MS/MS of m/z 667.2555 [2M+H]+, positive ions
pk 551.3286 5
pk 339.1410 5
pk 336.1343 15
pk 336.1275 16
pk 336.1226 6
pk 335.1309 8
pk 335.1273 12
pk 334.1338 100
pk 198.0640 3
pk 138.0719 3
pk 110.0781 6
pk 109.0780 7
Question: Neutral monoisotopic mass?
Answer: 333.1244
Question: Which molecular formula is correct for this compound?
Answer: C17H20ClN3O2
Question: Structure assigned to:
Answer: 1-[(2R)-2-(4-chlorophenyl)morpholin-4-yl]-2-(3,5-dimethyl-1H-pyrazol-4-yl)ethan-1-one
Question: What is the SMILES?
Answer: Clc1ccc(C2CN(C(=O)Cc3c(C)n[nH]c3C)CCO2)cc1
Question: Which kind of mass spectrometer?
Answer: Bruker timsTOF Pro 2
Question: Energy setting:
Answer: 20/40/60 eV combined
Question: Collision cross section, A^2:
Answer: 280.4
